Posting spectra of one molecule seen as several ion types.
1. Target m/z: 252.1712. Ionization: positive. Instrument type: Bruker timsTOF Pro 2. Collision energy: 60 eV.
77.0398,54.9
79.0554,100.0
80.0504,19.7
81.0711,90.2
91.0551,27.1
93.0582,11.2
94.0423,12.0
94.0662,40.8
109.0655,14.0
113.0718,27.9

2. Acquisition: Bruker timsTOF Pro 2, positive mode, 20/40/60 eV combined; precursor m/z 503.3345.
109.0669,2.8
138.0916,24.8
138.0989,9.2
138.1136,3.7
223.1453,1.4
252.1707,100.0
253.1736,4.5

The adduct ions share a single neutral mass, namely 251.1639 from 252.1712 as [M+H]+, 251.1636 from 503.3345 as [2M+H]+.
{"formula": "C13H21N3O2", "fragments": "from the [M+H]+ precursor, 113.0718 C5H9N2O+; 94.0662 C6H8N+; 81.0711 C6H9+; 79.0554 C6H7+; 77.0398 C6H5+", "smiles": "CC1C(=O)NCCN1C(=O)C1CC12CCNCC2", "name": "4-{6-azaspiro[2.5]octane-1-carbonyl}-3-methylpiperazin-2-one"}
